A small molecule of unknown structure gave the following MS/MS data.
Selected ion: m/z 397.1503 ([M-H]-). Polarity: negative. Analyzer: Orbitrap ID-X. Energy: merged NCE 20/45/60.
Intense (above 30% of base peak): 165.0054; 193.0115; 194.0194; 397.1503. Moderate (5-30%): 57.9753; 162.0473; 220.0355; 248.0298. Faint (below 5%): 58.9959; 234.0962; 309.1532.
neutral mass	398.1577
fragments	220.0355 C10H7FN3S-; 194.0194 C8H5FN3S-; 162.0473 C8H5FN3-
formula	C21H23FN4OS
rdbe	12
smiles	CC(CCc1ccccc1)NC(=O)C(C)Sc1n[nH]c(-c2ccccc2F)n1
